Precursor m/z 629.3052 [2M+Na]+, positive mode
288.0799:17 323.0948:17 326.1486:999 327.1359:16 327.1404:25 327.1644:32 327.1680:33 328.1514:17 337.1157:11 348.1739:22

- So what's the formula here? C16H21N3O3
- Total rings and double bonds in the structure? 8
- Which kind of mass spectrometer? Bruker timsTOF Pro 2
- Collision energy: 40 eV
- Collision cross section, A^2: 244.3
